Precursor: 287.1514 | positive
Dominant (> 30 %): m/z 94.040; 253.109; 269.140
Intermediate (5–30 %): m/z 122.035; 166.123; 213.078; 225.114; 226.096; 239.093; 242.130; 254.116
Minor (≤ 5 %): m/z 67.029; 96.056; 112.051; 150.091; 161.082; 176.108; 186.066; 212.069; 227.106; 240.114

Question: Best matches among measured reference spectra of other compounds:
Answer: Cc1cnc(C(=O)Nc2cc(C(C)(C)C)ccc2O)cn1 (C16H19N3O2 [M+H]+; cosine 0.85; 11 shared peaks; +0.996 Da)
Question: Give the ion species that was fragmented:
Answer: [M+H]+
Question: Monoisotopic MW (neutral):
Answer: 286.1430
Question: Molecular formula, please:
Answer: C15H18N4O2
Question: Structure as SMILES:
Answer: CC(C)(C)c1ccc(O)c(NC(=O)c2nccnc2N)c1
Question: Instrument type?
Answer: Bruker timsTOF Pro 2
Question: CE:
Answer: 40 eV
